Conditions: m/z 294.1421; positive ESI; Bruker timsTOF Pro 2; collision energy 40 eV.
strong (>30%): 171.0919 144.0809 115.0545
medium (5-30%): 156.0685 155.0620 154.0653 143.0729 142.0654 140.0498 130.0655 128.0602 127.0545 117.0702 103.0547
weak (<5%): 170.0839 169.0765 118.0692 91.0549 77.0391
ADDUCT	[M+H]+
NEUTRAL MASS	293.1340
PRECURSOR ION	C15H18F2N3O+
FRAGMENTS	171.0919 C11H11N2+; 144.0809 C10H10N+; 143.0729 C10H9N+; 130.0655 C9H8N+; 115.0545 C9H7+
FORMULA	C15H17F2N3O
RDBE	8
GROUPS	alcohol, tertiary amine, benzene ring, pyrazole
SMILES	Cn1nccc1-c1ccccc1CN1CC(O)(C(F)F)C1
